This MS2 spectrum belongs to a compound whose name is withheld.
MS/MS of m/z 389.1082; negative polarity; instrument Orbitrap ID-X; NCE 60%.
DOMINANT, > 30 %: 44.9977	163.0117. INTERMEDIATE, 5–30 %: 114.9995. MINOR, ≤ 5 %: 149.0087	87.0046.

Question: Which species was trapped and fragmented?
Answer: [M+HCOO]-
Question: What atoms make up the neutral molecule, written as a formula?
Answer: C14H15F3N4O3
Question: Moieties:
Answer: amide, trifluoromethyl
Question: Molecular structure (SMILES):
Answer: c1cc(=O)n(CCNC(=O)Cc2c(C)noc2C)nc1C(F)(F)F
